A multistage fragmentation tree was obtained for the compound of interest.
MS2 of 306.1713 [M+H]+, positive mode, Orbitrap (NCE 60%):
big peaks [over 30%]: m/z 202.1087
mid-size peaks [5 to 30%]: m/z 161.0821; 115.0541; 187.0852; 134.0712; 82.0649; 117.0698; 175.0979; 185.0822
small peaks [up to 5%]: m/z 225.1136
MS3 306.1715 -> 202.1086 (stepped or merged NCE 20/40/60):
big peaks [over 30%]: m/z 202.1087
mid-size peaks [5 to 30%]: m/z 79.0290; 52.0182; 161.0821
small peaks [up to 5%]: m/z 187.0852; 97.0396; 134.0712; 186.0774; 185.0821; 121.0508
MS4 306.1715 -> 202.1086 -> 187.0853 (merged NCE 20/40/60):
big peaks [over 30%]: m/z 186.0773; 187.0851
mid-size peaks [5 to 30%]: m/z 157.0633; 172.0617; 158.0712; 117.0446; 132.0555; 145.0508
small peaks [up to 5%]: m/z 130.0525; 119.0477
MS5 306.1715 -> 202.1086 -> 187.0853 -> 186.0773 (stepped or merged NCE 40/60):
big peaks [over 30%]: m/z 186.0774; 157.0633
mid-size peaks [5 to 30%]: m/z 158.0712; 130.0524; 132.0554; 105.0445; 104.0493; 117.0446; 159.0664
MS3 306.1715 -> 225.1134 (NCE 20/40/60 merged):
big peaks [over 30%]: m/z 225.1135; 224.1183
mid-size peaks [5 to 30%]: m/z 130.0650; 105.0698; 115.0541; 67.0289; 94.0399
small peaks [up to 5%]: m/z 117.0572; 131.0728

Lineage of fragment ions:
C18H20N5+ -(C8H8)-> C10H12N5+ -(CH3)-> C9H9N5+ -(H)-> C9H8N5+
Q: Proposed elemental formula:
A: C18H19N5
Q: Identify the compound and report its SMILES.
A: Cc1cc(C)n(-c2nccnc2N2CCc3ccccc3C2)n1
